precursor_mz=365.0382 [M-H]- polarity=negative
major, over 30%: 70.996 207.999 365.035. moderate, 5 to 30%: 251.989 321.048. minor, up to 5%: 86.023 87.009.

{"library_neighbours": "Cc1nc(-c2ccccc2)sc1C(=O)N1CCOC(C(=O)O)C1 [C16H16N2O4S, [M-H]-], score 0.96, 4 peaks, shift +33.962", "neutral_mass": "366.0441", "candidate_formulas": "C12H8F2N8O2S (-1.2 ppm), C16H15ClN2O4S (+3.7 ppm), C19H12Cl2N4 (+4.3 ppm), C10H7F5N8S (+5.5 ppm), C12H11FN8OS2 (-7.2 ppm); 172 CHNOPSFCl formulas within 10 ppm", "formula": "C16H15ClN2O4S", "fragments": "321.048 C15H14ClN2O2S-, 207.999 C10H7ClNS-, 87.009 C3H3O3-", "smiles": "Cc1nc(-c2cccc(Cl)c2)sc1C(=O)N1CCOC(C(=O)O)C1", "instrument": "Bruker timsTOF Pro 2", "collision_energy": "stepped 20/40/60 eV", "ccs": "192.9"}
